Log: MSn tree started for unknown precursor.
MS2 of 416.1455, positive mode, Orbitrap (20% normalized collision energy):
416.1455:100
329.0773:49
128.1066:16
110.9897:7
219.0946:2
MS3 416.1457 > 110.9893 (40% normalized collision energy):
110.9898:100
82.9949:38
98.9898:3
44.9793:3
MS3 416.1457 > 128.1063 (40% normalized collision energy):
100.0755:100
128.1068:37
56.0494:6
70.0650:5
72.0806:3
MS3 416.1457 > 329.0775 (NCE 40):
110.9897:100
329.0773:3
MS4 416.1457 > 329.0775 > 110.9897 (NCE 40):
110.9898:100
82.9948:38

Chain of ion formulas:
C21H26N3O2S2+ -(C16H23N3OS)-> C5H3OS+
C21H26N3O2S2+ -(C14H12N2OS2)-> C7H14NO+
C21H26N3O2S2+ -(C4H9NO)-> C17H17N2OS2+ -(C12H14N2S)-> C5H3OS+
Q: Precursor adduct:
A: [M+H]+
Q: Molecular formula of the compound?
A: C21H25N3O2S2
Q: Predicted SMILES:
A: CCc1ccc2nc(N(CCCN3CCOCC3)C(=O)c3cccs3)sc2c1
